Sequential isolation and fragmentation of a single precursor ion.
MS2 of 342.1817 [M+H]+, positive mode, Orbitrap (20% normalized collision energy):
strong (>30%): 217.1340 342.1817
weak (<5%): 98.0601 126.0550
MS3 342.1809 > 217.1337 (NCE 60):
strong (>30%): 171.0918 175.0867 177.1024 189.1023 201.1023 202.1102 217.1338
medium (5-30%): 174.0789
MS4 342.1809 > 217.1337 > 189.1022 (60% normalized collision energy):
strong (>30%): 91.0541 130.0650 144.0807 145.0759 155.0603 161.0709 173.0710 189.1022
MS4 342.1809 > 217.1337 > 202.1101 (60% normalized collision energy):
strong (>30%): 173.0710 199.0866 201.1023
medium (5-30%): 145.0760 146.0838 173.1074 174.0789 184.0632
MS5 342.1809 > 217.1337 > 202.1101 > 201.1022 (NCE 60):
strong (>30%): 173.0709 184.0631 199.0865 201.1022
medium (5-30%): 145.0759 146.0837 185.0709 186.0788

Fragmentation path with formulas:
C19H24N3O3+ -(C6H7NO2)-> C13H17N2O+ -(C2H4)-> C11H13N2O+
C19H24N3O3+ -(C6H7NO2)-> C13H17N2O+ -(CH3)-> C12H14N2O+ -(H)-> C12H13N2O+
MolecularFormula: C19H23N3O3. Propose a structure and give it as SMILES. Cc1oc2nc3c(c(NC(=O)CN4CCCC4=O)c2c1C)CCCC3. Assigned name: Coluracetam.
